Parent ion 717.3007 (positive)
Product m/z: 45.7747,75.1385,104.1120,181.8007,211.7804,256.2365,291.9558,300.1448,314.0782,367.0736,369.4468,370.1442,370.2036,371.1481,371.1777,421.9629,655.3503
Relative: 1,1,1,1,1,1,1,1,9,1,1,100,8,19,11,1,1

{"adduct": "[2M+Na]+", "neutral_mass": "347.1555", "formula": "C19H25NO3S", "smiles": "COc1ccc(CN2CCC(C)(C)S(=O)(=O)CC2)c2ccccc12", "instrument": "Bruker timsTOF Pro 2", "collision_energy": "40 eV", "ccs": "239.7"}
